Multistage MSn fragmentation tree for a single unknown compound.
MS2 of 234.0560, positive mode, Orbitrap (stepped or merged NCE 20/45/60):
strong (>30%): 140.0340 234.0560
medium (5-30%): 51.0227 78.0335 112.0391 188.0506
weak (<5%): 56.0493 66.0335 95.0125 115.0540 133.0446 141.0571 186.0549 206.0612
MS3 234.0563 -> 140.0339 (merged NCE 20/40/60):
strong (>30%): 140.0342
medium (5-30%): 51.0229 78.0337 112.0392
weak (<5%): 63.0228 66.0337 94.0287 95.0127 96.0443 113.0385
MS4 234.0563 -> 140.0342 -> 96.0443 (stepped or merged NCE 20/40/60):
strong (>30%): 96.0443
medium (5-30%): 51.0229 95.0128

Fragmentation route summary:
C12H9FNO3+ -(C6H3F)-> C6H6NO3+ -(CO2)-> C5H6NO+
1. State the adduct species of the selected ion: [M+H]+
2. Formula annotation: C12H8FNO3
3. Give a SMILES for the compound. c1(F)ccccc1Oc1ccc(C(=O)O)cn1
